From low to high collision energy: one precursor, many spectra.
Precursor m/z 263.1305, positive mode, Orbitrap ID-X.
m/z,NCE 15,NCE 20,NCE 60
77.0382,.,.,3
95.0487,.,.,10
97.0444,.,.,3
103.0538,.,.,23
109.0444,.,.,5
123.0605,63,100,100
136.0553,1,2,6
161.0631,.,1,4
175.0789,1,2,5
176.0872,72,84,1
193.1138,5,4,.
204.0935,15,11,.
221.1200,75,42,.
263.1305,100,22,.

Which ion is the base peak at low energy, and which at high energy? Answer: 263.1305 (C13H16FN4O+) and 123.0605 (C8H8F+), respectively.
adduct: [M+H]+
fragments: 221.1200 C11H14FN4+, 204.0935 C11H11FN3+, 123.0605 C8H8F+, 103.0538 C8H7+
formula: C13H15FN4O
smiles: C(c1cc(C)ccc1F)n1cc(CNC(C)=O)nn1
